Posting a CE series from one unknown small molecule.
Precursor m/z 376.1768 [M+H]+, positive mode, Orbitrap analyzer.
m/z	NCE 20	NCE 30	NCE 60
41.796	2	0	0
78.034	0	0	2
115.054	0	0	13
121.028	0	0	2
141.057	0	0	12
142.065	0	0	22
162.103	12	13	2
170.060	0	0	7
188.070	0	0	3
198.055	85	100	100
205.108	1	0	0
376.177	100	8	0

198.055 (C12H8NO2+) becomes the base peak at high energy, while 376.177 (C21H22N5O2+) holds that role at low energy.
Neutral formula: C21H21N5O2. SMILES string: Nc1nccc(C2CCCN(C(=O)c3ccc(Oc4cccnc4)cc3)C2)n1.
